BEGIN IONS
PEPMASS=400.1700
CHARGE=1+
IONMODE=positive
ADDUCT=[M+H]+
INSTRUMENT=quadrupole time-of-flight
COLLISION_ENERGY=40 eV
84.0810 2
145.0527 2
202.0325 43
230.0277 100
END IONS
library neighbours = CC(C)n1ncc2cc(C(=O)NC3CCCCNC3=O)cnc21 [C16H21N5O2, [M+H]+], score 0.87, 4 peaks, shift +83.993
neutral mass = 399.1617
formula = C21H25N3O3S
diagnostic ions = 84.0810 = tetrahydropyridinium (piperidine type)
smiles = N1(C(=O)c2cnc(-c3ccc4c(c3)CCO4)s2)CCCCC1CC(=O)NCC
